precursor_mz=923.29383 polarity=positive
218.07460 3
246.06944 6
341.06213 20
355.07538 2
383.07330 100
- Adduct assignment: [M+H]+
- Mass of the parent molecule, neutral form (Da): 922.2875
- What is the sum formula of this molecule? C46H47ClN8O9S
- Major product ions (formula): 341.06213 C17H14ClN4S+
- Which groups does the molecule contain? amide; imide; aniline nitrogen; benzene ring; thiophene; aryl chloride
- Annotated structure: Cc1sc2c(c1C)C(c1ccc(Cl)cc1)=NC(CC(=O)Nc1ccc(OCCOCCOCCOCCNc3cccc4c3C(=O)N(C3CCC(=O)NC3=O)C4=O)cc1)c1nnc(C)n1-2
- Instrument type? Orbitrap ID-X
- Collision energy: NCE 30%
